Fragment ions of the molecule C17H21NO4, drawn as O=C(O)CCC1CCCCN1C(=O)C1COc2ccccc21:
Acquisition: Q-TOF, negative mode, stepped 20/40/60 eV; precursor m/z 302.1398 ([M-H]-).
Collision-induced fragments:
**Big peaks [> 30 %]** 156.1030 [C8H14NO2-]
**Mid-size peaks [5–30 %]** 119.0501 [C8H7O-], 138.0930 [C8H12NO-]
**Small peaks [≤ 5 %]** 302.1420 [C17H20NO4-]
CCS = 184.3
